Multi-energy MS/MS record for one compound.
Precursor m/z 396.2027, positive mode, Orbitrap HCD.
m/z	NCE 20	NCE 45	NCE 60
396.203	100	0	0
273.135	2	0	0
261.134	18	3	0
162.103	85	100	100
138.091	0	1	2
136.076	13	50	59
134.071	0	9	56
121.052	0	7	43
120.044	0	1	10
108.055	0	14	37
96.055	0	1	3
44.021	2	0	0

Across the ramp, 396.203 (C21H26N5O3+) is the base peak at the low end and 162.103 (C9H12N3+) at the high end.
Q: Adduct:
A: [M+H]+
Q: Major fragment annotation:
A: 261.134 C13H17N4O2+; 162.103 C9H12N3+; 136.076 C8H10NO+; 134.071 C7H8N3+; 121.052 C7H7NO+; 120.044 C7H6NO+; 108.055 C5H6N3+
Q: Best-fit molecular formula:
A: C21H25N5O3
Q: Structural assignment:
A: COc1ccccc1N1CC(C(=O)NC2CCCN(c3ncccn3)C2)CC1=O
